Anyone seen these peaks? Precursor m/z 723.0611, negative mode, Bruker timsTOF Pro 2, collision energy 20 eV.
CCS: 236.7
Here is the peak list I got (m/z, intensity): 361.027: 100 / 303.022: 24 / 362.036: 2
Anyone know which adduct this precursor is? [2M-H]-
Anyone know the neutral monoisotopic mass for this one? 362.0339
Molecular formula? C13H15ClN2O6S
Which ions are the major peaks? 361.027 C13H14ClN2O6S-
